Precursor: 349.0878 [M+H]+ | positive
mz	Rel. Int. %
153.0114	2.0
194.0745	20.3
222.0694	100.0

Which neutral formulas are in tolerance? C8H21ClN6O3S2 (0.0 ppm), C15H17N4O2PS (-1.3 ppm), C16H17ClN4OS (-1.8 ppm), C16H14ClFN4O2 (+4.6 ppm); 55 CHNOPSFCl formulas within 5 ppm. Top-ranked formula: C16H17ClN4OS. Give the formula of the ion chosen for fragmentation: C16H18ClN4OS+. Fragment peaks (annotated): 222.0694 C10H12N3OS+; 194.0745 C9H12N3S+. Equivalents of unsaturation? 10. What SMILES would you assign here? O=C(CSc1ccc(N2CCCC2)nn1)Nc1ccc(Cl)cc1. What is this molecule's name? N~1~-(4-CHLOROPHENYL)-2-{[6-(1-PYRROLIDINYL)-3-PYRIDAZINYL]SULFANYL}ACETAMIDE. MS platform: Orbitrap ID-X. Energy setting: NCE 30%.
